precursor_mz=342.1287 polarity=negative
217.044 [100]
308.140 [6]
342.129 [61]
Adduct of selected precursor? [M-H]-. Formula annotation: C18H21N3O2S. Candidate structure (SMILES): Cc1c(-c2ccccc2)[nH]c(SC2CCN(C(C)C)C2=O)nc1=O. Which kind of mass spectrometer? Bruker timsTOF Pro 2. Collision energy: 20 eV. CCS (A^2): 186.9.
